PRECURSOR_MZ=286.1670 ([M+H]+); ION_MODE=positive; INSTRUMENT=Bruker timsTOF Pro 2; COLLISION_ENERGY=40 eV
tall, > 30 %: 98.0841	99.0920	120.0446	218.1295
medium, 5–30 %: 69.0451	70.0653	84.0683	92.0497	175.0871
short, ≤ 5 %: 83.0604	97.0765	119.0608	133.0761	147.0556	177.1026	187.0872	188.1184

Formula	C15H19N5O
Smiles	CN1CCN(C(=O)Cc2cccnc2)CC1c1ncc[nH]1
